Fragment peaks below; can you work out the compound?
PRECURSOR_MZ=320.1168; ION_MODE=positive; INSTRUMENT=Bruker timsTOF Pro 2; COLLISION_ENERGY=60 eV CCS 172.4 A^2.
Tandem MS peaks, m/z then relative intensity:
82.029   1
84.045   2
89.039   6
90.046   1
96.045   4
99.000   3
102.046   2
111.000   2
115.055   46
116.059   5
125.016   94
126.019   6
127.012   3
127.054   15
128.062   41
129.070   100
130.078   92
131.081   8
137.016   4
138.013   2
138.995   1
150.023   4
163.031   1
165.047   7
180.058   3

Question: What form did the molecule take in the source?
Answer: [M+H]+
Question: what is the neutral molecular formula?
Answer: C16H18ClN3O2
Question: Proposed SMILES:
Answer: Cc1cc(CNC(=O)N2CCCC2c2cccc(Cl)c2)no1
